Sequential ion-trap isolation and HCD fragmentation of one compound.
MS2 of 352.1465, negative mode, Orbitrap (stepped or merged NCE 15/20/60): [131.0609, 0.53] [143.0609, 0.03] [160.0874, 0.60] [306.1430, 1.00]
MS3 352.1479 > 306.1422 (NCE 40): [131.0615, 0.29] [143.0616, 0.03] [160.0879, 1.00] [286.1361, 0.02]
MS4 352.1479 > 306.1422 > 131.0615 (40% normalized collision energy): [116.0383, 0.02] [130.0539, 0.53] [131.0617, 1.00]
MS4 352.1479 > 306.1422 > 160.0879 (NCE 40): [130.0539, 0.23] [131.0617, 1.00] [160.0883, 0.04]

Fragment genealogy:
C17H20F2N3O3- -(CH2O2)-> C16H18F2N3O- -(C8H11F2NO)-> C8H7N2-
C17H20F2N3O3- -(CH2O2)-> C16H18F2N3O- -(C7H8F2O)-> C9H10N3-
- What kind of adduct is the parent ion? [M+HCOO]-
- State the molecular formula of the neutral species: C16H19F2N3O
- Write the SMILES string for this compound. O=C(NCCc1nc2ccccc2[nH]1)C1CCCC(F)(F)C1
